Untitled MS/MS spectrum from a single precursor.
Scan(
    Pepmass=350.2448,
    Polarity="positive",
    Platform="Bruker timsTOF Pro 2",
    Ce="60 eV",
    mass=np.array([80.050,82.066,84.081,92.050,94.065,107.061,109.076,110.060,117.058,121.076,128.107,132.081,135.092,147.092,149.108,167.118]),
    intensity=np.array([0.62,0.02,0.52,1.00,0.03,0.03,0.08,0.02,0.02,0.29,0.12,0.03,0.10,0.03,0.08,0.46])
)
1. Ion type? [M+H]+
2. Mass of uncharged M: 349.2365
3. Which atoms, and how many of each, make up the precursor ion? C19H32N3O3+
4. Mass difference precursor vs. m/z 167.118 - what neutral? C10H17NO2
5. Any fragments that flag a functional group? 84.081 = tetrahydropyridinium (piperidine type)
6. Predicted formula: C19H31N3O3
7. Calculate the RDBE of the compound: 6
8. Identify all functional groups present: alcohol; tertiary amine; carbamate; pyridine; piperidine
9. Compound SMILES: C(C)(C)(C)OC(=O)N1CCC(N(CCCO)Cc2ccccn2)CC1
